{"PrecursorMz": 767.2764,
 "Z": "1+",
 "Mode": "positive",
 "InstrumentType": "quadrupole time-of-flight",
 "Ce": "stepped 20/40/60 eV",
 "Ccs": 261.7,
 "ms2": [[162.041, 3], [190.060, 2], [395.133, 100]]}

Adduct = [2M+Na]+
Formula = C18H20N4O5
Precursor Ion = C36H40N8NaO10+
Fragments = 395.133 C18H20N4NaO5+
Groups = amide; nitrile; benzene ring
Smiles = C(C)Oc1cc(C#N)ccc1OCC(=O)N(C)CC(=O)Nc1cc(C)on1
